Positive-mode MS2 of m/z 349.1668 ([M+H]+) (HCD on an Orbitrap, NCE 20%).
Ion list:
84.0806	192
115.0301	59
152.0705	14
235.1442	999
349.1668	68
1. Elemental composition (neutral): C17H21FN4O3
2. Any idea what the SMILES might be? Cc1noc(C)c1CCC(=O)N1CCC(Oc2ncc(F)cn2)CC1
